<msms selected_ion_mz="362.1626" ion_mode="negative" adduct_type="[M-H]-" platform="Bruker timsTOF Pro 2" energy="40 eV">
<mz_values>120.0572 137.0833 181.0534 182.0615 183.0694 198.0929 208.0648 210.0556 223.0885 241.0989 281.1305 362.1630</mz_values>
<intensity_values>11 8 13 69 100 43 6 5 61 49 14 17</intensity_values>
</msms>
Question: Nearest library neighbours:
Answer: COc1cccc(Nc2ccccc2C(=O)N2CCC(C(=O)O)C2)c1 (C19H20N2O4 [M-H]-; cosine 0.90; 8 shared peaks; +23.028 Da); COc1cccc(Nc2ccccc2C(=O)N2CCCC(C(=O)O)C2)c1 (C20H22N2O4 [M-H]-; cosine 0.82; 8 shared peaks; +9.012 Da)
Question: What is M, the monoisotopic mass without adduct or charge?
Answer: 363.1695
Question: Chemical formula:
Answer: C20H21N5O2
Question: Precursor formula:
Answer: C20H20N5O2-
Question: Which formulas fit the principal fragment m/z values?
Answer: 241.0989 C14H13N2O2-, 223.0885 C14H11N2O-, 198.0929 C13H12NO-, 183.0694 C10H7N4-, 182.0615 C12H8NO-
Question: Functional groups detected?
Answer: amide, methoxy, aniline nitrogen, benzene ring
Question: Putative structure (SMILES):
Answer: COc1cccc(Nc2ccccc2C(=O)NC2CCc3ncnn3C2)c1
